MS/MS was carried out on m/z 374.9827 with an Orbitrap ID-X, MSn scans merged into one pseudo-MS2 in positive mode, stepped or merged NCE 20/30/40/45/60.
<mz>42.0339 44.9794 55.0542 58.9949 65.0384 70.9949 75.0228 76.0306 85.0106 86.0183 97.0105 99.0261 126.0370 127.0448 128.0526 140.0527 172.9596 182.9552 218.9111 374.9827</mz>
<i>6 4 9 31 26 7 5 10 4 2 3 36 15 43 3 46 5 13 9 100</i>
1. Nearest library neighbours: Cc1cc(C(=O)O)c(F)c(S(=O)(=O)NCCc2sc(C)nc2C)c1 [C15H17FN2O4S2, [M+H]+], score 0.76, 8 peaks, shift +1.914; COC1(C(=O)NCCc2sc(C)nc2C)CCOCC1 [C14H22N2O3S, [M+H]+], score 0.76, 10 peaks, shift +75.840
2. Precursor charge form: [M+H]+
3. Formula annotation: C13H15BrN2O2S2
4. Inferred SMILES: Cc1nc(C)c(CCNS(=O)(=O)c2ccc(Br)cc2)s1
